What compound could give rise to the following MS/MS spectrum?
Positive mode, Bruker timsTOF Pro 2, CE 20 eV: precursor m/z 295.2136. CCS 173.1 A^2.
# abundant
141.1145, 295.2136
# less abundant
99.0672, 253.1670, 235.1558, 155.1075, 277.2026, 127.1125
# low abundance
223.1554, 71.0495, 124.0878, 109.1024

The [M+H]+ assignment implies a neutral mass of 295.2136 - 1.0073 = 294.2063 Da.
Considering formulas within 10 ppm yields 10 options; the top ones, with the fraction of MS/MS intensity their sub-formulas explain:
C8H26N10S +0.2 ppm, 95%
C15H26N4O2 +2.5 ppm, 100%
C8H23FN10O +7.8 ppm, 100%
Coverage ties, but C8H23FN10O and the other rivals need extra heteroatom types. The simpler C15H26N4O2 is right (+2.5 ppm; RDBE 5).
Key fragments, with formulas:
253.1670 C12H21N4O2+, loss of propene (C3H6)
235.1558 C12H19N4O+, loss of C3H8O
155.1075 C9H15O2+, loss of C6H12N4
141.1145 C6H13N4+, loss of C9H14O2
99.0672 C3H7N4+, loss of C12H20O2
Product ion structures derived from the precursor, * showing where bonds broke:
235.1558 *C(C(=O)NCc1nncn1C(C)C)C(*)C(C)C
155.1075 *C(=O)C1CCCOC1C(C)C
141.1145 *NCc1nncn1C(C)C
99.0672 *NCc1nncn1*
Conclusion: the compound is CC(C)C1OCCCC1C(=O)NCc1nncn1C(C)C, formula C15H26N4O2.
